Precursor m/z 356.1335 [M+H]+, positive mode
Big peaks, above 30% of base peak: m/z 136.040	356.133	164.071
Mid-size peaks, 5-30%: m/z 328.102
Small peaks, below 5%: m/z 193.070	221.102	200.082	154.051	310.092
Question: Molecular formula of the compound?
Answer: C15H16F3N5O2
Question: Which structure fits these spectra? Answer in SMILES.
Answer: CCOc1nc(C)ccc1C(=O)N1CCn2c(nnc2C(F)(F)F)C1
Question: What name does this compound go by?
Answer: 2-ethoxy-6-methyl-3-[3-(trifluoromethyl)-5H,6H,7H,8H-[1,2,4]triazolo[4,3-a]pyrazine-7-carbonyl]pyridine
Question: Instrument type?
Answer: Bruker timsTOF Pro 2
Question: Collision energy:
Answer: 20 eV
Question: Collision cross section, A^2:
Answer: 176.2
